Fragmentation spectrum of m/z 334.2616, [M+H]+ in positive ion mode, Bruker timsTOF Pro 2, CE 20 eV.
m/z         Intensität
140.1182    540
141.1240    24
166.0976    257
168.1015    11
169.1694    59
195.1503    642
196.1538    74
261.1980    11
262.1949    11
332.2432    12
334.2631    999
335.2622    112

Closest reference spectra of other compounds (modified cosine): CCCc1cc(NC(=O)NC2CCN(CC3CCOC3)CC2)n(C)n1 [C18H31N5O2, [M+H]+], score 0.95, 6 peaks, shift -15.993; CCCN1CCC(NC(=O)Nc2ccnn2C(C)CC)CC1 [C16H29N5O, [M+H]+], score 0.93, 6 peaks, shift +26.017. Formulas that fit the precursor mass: C16H36N3O2P (-0.6 ppm), C17H36ClN3O (-1.1 ppm), C18H31N5O (+4.4 ppm), C15H35N5OS (-5.7 ppm), C18H39NS2 (+5.8 ppm); 7 CHNOPSFCl formulas within 10 ppm. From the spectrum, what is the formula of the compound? C18H31N5O. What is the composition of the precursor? C18H32N5O+. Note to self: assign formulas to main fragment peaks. 195.1503 C11H19N2O+; 166.0976 C8H12N3O+; 140.1182 C7H14N3+. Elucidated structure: CCCc1cc(NC(=O)NC2CCN(CC3CCCC3)C2)n(C)n1.
